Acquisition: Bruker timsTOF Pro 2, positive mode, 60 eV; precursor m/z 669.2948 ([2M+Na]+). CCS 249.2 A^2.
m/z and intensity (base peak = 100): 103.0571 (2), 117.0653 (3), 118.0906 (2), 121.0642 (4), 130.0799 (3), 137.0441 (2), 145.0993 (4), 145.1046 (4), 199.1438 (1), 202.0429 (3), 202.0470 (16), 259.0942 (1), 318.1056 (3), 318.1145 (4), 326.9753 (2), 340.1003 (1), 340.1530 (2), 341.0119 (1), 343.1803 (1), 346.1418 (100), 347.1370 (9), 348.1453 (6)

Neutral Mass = 323.1521
Precursor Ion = C40H42N2NaO6+
Fragments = 346.1418 C20H21NNaO3+; 202.0470 C9H9NNaO3+; 121.0642 C8H9O+
Formula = C20H21NO3
Rdbe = 11
Groups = carboxylic acid; amide; benzene ring
Smiles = Cc1ccccc1C1(NC(=O)c2cccc(CC(=O)O)c2)CCC1
